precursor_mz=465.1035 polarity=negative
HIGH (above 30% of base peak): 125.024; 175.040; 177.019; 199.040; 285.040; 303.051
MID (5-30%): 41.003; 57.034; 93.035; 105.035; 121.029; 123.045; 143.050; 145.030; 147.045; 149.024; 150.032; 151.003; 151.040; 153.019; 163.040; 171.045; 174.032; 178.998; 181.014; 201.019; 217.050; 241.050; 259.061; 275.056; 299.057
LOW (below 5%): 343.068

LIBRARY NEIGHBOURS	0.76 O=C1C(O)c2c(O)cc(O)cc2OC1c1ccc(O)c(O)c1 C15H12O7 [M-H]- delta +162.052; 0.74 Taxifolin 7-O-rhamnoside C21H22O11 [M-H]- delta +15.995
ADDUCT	[M-H]-
NEUTRAL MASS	466.1111
FORMULA	C21H22O12
PRECURSOR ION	C21H21O12-
FRAGMENTS	303.051 C15H11O7-; 285.040 C15H9O6-; 125.024 C6H5O3-
NEUTRAL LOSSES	C6H10O5 (an anhydrohexose) to 303.051; C6H12O6 (a hexose) to 285.040
RDBE	11
CLASS	Phenylpropanoids and polyketides > Flavonoids
NP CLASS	Shikimates and Phenylpropanoids > Flavonoids
SMILES	c1(O)cc(OC2OC(CO)C(O)C(O)C2O)cc2c1C(=O)C(O)C(c1ccc(O)c(O)c1)O2
NAME	Taxifolin 7-glucoside
INSTRUMENT	Orbitrap ID-X, MSn scans merged into one pseudo-MS2
COLLISION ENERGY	NCE 20/30/40/60 merged
